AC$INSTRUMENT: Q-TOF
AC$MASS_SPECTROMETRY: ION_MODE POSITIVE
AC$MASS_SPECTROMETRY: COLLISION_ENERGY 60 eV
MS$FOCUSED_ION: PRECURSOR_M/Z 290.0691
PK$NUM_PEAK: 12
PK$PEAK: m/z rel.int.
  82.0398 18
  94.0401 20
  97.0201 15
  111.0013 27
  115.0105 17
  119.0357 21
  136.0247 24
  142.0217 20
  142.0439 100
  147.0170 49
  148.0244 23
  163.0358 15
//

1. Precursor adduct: [M+H]+
2. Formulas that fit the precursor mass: C11H15NO6S (-0.6 ppm), C9H13Cl2N7 (+3.0 ppm), C10H10F3N5S (+3.2 ppm), C9H14F3NO4S (+7.8 ppm), C7H14F3N5S2 (-8.5 ppm); 43 CHNOPSFCl formulas within 10 ppm
3. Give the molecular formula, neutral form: C10H10F3N5S
4. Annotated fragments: 147.0170 C5H2F3N2+; 142.0439 C5H8N3S+; 111.0013 C4H3N2S+
5. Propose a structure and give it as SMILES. n1c(C(F)(F)F)ccnc1Sc1nnc(CC)n1C
